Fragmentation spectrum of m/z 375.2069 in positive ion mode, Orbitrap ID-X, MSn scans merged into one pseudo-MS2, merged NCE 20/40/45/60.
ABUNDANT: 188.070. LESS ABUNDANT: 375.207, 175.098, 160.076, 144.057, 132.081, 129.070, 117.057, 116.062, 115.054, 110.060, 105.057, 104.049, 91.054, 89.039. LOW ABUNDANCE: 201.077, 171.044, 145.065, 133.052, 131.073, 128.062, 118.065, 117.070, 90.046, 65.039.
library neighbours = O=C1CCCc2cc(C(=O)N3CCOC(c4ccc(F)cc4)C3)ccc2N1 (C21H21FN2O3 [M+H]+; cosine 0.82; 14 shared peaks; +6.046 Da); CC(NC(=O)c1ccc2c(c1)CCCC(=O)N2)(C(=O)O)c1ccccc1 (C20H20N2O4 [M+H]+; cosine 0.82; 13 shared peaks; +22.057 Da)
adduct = [M+H]+
formula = C24H26N2O2
smiles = O=C1CCCc2cc(C(=O)N3CC(c4ccccc4)C4CCCC43)ccc2N1
